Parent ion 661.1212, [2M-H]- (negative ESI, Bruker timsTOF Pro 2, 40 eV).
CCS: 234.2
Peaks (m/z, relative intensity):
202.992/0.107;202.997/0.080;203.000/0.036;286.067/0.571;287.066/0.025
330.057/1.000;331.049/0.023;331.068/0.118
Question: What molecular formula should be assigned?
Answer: C14H18ClNO4S
Question: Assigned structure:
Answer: C1(C(=O)O)CCN(S(=O)(=O)c2cc(C)c(Cl)cc2C)CC1
